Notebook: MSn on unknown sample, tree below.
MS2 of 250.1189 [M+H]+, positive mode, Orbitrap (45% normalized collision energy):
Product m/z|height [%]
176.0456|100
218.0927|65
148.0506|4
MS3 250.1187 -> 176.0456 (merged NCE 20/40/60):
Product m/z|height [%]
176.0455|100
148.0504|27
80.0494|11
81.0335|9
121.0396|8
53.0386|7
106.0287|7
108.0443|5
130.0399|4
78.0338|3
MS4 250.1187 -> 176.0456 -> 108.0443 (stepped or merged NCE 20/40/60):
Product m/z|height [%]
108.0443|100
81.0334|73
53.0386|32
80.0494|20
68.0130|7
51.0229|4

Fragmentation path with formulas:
C12H16N3O3+ -(C4H10O)-> C8H6N3O2+
Formula	C12H15N3O3
Smiles	CCCOc1ccc2nc(NC(=O)OC)[nH]c2c1
Name	Oxibendazole
